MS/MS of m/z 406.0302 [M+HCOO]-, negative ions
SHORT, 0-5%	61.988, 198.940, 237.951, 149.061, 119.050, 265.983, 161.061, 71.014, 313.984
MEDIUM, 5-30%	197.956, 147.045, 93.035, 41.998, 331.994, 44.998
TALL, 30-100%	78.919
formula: C17H16BrNO3
precursor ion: C18H17BrNO5-
smiles: O=C(NCC1(O)CCOc2ccccc21)c1cccc(Br)c1
instrument: Orbitrap ID-X
collision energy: NCE 60
